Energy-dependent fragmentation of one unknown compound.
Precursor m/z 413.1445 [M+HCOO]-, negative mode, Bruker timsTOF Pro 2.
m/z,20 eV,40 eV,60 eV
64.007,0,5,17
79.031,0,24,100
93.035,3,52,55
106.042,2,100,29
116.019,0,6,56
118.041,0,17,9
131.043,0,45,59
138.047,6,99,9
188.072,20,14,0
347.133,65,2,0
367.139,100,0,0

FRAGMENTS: 367.139 C17H18F3N4O2-; 188.072 C11H10NO2-; 138.047 C6H5FN3-; 118.041 C6H4N3-; 93.035 C6H5O-; 64.007 C3N2-
FORMULA: C17H19F3N4O2
SMILES: Cn1cc(C(NC(=O)NC2CCCOc3ccccc32)C(F)(F)F)cn1
